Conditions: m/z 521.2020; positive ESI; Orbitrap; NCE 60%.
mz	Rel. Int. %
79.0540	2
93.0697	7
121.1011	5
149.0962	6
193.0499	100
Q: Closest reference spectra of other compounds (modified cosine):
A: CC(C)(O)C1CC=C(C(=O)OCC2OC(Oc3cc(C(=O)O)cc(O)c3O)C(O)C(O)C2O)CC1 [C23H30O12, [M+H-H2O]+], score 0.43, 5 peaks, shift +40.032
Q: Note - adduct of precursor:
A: [M+H]+
Q: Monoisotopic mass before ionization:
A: 520.1945
Q: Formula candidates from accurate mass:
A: C26H32O11 (+0.5 ppm), C14H31F6N8O2PS (+2.8 ppm), C27H33FO7S (+3.1 ppm), C22H31ClF6N2O3 (+3.8 ppm), C27H32Cl2F2N4 (-4.8 ppm); 210 CHNOPSFCl formulas within 5 ppm
Q: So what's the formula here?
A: C26H32O11
Q: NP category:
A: Polyketides / Chromanes
Q: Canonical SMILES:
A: Cc1cc(=O)c2c(O)cc(OC3OC(COC(=O)C4=CCC(C(C)(C)O)CC4)C(O)C(O)C3O)cc2o1
Q: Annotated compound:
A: cypellocarpin C
Q: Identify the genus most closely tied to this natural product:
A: Eucalyptus
